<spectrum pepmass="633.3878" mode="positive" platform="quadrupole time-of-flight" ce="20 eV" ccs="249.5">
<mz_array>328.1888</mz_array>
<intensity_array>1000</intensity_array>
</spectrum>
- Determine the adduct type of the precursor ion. [2M+Na]+
- Chemical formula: C18H27NO3
